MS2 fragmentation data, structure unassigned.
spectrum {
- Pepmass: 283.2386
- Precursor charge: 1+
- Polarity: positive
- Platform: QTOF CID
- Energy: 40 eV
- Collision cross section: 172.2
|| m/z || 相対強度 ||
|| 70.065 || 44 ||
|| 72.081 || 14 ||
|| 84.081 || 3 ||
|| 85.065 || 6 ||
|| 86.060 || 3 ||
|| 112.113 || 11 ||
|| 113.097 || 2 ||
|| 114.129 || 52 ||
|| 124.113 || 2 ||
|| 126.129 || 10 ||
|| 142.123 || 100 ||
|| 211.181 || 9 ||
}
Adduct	[M+H]+
Formula	C16H30N2O2
Rdbe	3
Groups	amide, tertiary amine, piperidine, morpholine
Smiles	CC1CC(C)CN(C(=O)CN2CC(C)OCC2(C)C)C1
